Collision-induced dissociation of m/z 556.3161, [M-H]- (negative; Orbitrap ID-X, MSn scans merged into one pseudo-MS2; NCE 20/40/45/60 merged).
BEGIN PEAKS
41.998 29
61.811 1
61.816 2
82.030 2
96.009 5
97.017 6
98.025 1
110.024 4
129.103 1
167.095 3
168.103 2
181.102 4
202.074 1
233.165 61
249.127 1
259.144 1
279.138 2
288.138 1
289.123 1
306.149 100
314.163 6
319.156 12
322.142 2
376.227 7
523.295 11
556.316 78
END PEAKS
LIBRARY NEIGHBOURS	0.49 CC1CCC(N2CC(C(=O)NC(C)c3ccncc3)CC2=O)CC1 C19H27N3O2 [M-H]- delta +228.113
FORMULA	C34H43N3O4
PRECURSOR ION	C34H42N3O4-
SMILES	N(C(=O)C(CCCc1ccc(-c2ccccc2)c(C)c1)CC(=O)NO)C(C(=O)NC(C)c1ccccc1)C(C)(C)C
